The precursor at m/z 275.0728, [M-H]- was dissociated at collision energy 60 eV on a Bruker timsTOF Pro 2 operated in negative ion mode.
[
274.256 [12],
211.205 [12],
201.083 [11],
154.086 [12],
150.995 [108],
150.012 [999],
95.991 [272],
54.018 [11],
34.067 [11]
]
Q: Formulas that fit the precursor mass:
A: C13H15F3OS (+1.8 ppm), C11H12N6OS (+2.7 ppm), C9H18ClFO6 (+9.0 ppm), C8H16N6OS2 (-9.5 ppm); 40 CHNOPSFCl formulas within 10 ppm
Q: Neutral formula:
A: C11H12N6OS
Q: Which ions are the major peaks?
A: 150.012 C6H4N3S-
Q: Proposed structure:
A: C(Nc1ncnc2sccc12)c1nnc(COC)[nH]1
